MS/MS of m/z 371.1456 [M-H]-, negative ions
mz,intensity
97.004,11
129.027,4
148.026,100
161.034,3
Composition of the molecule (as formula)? C15H19F3N6O2. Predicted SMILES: Cc1noc(CNC(=O)N(C)CC2CCc3nc(C(F)(F)F)cn3C2)n1. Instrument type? Bruker timsTOF Pro 2. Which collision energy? 60 eV. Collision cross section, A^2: 186.2.
